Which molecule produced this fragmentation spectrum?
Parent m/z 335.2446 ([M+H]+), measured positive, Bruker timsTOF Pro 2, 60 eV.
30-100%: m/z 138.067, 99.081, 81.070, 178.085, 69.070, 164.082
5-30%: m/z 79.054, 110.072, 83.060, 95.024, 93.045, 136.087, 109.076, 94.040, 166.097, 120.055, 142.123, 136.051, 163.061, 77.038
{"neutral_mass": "334.2369", "precursor_ion": "C18H31N4O2+", "fragments": "138.067 C6H8N3O+, 99.081 C6H11O+, 81.070 C6H9+", "formula": "C18H30N4O2", "rdbe": "6", "groups": "tertiary amine; aniline nitrogen; piperazine", "smiles": "CC(C)COc1cncc(N2CCN(CC3CCOCC3)CC2)n1"}
